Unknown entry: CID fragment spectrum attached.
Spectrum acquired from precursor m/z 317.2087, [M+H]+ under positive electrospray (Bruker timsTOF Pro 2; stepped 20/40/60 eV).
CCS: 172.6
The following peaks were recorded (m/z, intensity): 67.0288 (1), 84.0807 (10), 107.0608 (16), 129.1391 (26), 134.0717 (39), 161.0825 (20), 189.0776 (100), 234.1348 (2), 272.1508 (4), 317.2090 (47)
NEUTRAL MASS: 316.2012
FRAGMENTS: 272.1508 C14H18N5O+; 189.0776 C9H9N4O+; 161.0825 C8H9N4+; 129.1391 C7H17N2+; 107.0608 C6H7N2+; 84.0807 C5H10N+
NEUTRAL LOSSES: C2H7N (dimethylamine or ethylamine) to 272.1508
FORMULA: C16H24N6O
RDBE: 8
SMILES: Cc1cc(C)n2nc(CC(=O)N3CCC(N(C)C)CC3)nc2n1
NAME: 2-{5,7-dimethyl-[1,2,4]triazolo[1,5-a]pyrimidin-2-yl}-1-[4-(dimethylamino)piperidin-1-yl]ethan-1-one
